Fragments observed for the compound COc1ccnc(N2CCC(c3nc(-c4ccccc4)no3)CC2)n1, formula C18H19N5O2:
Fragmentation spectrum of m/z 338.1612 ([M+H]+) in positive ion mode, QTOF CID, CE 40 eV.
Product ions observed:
[109.0402,0.206] <C5H5N2O+>
[123.0928,0.039]
[126.0668,0.032] <C5H8N3O+>
[138.0667,1.000] <C6H8N3O+>
[150.0664,0.025] <C7H8N3O+>
[164.0825,0.515] <C8H10N3O+>
[176.0825,0.068] <C9H10N3O+>
[190.0982,0.078] <C10H12N3O+>
[191.1052,0.058]
[192.1137,0.655] <C10H14N3O+>
[202.0979,0.047] <C11H12N3O+>
[220.1087,0.138]
